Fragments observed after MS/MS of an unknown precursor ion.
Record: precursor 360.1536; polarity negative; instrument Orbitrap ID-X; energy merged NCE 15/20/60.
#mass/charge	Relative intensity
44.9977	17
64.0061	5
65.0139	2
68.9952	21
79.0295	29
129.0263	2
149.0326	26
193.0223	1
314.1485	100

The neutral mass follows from [M+HCOO]- as 360.1536 - 44.9982 = 315.1554 Da.
For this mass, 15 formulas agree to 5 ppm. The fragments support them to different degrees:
C13H17N9O -0.7 ppm, 89%
C15H20F3N3O -1.4 ppm, 100%
C10H18FN9O2 -4.3 ppm, 88%
m/z 68.9952 unexplained by C13H17N9O; explained by C15H20F3N3O as CF3-.
Of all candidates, C15H20F3N3O explains the product ions best (-1.4 ppm, RDBE 6).
Assign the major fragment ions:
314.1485 C15H19F3N3O-, loss of formic acid from the adduct (CH2O2)
149.0326 C5H4F3N2-, loss of C11H17NO3
79.0295 C4H3N2-, loss of C12H18F3NO3
68.9952 CF3-, loss of C15H21N3O3
Cleaved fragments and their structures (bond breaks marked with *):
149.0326 *c1cc(C(F)(F)F)nn1C
79.0295 *c1cc(*)n(C)n1
68.9952 *C(F)(F)F
Solution: N-(1-bicyclo[2.2.1]hept-2-ylethyl)-1-methyl-3-(trifluoromethyl)-1H-pyrazole-5-carboxamide (C15H20F3N3O), SMILES CC(NC(=O)c1cc(C(F)(F)F)nn1C)C1CC2CCC1C2.
